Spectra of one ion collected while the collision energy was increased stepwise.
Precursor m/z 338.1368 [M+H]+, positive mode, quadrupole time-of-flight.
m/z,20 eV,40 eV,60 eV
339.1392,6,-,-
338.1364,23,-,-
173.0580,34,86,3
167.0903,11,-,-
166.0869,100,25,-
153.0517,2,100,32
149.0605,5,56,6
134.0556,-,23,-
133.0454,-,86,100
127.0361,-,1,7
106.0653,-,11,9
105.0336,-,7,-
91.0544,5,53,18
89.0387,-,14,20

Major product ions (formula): 173.0580 C9H8F3+; 166.0869 C9H12NO2+; 149.0605 C9H9O2+; 106.0653 C7H8N+; 91.0544 C7H7+; 89.0387 C7H5+
Give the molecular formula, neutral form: C18H18F3NO2
Substance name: 4-(methoxymethyl)-N-{1-[3-(trifluoromethyl)phenyl]ethyl}benzamide
Canonical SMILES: COCc1ccc(C(=O)NC(C)c2cccc(C(F)(F)F)c2)cc1
